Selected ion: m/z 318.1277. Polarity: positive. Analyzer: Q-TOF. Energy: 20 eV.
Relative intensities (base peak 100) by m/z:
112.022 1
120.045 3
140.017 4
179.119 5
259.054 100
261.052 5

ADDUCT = [M+H]+
FORMULA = C16H19N3O2S
SMILES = CCCNC(=O)c1ccccc1NC(=O)Cc1csc(C)n1
